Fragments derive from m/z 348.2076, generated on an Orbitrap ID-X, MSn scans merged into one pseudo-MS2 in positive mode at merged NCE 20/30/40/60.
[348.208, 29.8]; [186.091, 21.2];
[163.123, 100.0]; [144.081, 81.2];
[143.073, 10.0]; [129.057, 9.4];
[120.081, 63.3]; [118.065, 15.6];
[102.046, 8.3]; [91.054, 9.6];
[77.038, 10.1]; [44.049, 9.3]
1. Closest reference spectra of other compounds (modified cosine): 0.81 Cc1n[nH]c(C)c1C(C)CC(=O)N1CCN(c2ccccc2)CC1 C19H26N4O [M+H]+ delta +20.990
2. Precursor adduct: [M+H]+
3. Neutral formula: C22H25N3O
4. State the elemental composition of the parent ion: C22H26N3O+
5. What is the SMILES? Cn1ccc2cc(CCC(=O)N3CCN(c4ccccc4)CC3)ccc21
6. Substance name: 3-(1-METHYL-1H-INDOL-5-YL)-1-(4-PHENYLPIPERAZIN-1-YL)PROPAN-1-ONE
